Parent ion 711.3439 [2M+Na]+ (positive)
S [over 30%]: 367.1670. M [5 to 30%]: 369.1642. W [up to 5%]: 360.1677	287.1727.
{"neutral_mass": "344.1770", "formula": "C16H28N2O4S", "groups": "amide, sulfone, piperidine", "smiles": "CC(NC(=O)C1(S(C)(=O)=O)CCCC1)C(=O)N1CCCCC1C", "instrument": "Bruker timsTOF Pro 2", "collision_energy": "40 eV", "ccs": "259.5"}
